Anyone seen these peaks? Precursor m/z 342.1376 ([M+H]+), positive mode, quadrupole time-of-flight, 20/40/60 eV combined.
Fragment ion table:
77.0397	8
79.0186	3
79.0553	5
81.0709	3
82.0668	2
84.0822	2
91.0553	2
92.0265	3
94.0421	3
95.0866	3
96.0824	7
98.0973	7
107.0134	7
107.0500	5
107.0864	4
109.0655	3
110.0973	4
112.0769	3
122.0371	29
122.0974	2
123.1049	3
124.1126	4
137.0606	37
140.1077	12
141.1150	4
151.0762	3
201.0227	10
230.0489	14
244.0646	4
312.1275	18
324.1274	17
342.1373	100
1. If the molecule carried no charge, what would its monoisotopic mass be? 341.1297
2. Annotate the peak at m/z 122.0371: C7H6O2+
3. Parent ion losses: H2O (water) to 324.1274; CH2O (formaldehyde) to 312.1275
4. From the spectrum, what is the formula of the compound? C16H23NO5S
5. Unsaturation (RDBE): 6
6. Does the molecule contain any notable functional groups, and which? methoxy; sulfonamide; benzene ring; piperidine
7. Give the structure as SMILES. COc1cc(OC)cc(S(=O)(=O)N2CCCC3(CCOC3)C2)c1
